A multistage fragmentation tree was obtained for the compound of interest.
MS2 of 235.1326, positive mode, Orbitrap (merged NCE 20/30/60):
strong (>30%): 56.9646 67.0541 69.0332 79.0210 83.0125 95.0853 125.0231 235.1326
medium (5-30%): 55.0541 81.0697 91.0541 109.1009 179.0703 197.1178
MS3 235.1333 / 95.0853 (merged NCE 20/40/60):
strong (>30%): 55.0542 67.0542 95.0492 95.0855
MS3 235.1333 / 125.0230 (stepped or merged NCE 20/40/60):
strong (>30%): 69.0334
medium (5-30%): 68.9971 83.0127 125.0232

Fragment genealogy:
C14H19O3+, minus C7H8O3 gives C7H11+
C14H19O3+, minus C8H14 gives C6H5O3+
- which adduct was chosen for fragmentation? [M+H-2H2O]+
- From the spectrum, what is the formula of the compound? C14H22O5
- Give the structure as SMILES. Cc1c(O)cc(CC(O)C(C)C(O)C(C)C)oc1=O
